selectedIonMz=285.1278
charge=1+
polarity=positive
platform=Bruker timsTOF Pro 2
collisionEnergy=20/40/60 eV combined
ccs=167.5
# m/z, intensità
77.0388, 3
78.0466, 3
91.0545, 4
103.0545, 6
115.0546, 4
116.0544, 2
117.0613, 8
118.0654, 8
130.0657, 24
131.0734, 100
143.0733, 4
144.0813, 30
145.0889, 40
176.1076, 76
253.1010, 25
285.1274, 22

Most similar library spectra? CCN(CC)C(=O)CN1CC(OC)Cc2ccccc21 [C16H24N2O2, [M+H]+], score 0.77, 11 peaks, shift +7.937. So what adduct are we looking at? [M+H]+. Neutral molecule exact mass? 284.1195. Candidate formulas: C10H21FN2O4S (-0.3 ppm), C13H20N2O3S (+3.7 ppm), C15H18F2O3 (-6.6 ppm), C14H21O4P (+9.8 ppm); 31 CHNOPSFCl formulas within 10 ppm. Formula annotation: C13H20N2O3S. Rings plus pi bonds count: 5. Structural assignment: COCCN1CCc2ccc(S(=O)(=O)N(C)C)cc21.
